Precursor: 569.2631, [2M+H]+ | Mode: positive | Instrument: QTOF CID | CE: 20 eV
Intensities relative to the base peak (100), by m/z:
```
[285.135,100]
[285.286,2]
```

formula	C15H16N4O2
fragments	285.135 C15H17N4O2+
